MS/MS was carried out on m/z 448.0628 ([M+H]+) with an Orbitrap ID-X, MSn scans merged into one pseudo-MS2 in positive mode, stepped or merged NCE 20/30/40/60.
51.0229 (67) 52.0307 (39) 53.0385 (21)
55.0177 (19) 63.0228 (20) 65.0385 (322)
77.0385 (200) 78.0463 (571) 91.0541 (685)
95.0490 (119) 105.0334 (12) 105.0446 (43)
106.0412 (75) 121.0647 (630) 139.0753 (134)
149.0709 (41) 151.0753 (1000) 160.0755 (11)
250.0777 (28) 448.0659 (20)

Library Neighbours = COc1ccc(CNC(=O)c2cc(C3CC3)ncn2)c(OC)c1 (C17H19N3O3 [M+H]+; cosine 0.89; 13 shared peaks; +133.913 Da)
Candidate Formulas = C11H18F5N3O6S2 (-0.4 ppm), C19H17N3O6S2 (-0.8 ppm), C14H18ClF4N5OS2 (-5.0 ppm); 167 CHNOPSFCl formulas within 5 ppm
Formula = C19H17N3O6S2
Groups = methoxy, sulfonamide, benzene ring, thiazole
Smiles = COc1ccc(CN(c2nccs2)S(=O)(=O)c2ccc3[nH]c(=O)oc3c2)c(OC)c1
